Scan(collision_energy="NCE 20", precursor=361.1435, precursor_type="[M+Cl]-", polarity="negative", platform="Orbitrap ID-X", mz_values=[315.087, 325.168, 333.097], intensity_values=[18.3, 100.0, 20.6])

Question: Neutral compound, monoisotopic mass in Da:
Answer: 326.1743
Question: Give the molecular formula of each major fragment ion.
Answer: 325.168 C18H21N4O2-
Question: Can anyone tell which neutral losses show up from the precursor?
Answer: ClH (hydrogen chloride) to 325.168
Question: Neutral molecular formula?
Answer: C18H22N4O2
Question: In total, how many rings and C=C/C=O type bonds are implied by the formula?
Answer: 10
Question: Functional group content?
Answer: amide; lactam; benzene ring; pyrazole
Question: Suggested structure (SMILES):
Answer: CC(C)n1nccc1C(=O)NC1CCC(=O)NC1c1ccccc1
